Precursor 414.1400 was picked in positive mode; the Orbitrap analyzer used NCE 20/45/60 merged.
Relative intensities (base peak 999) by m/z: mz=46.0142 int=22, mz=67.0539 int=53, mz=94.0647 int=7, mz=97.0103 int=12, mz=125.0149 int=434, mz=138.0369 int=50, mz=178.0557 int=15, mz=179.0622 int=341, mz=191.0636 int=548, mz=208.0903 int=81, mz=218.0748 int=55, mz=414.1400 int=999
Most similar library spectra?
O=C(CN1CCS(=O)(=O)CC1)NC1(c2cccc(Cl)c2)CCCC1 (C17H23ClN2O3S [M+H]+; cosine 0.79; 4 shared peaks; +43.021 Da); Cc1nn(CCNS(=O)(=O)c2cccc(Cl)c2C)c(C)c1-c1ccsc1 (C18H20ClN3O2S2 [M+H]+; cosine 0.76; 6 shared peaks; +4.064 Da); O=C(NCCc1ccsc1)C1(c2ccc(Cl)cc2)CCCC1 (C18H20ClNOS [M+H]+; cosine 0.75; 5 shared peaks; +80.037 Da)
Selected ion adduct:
[M+H]+
What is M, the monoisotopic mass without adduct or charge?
413.1329
Give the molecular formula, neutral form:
C22H24ClN3OS
Tentative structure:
Cn1cc(-c2cccs2)nc1CCNC(=O)C1(c2ccc(Cl)cc2)CCCC1
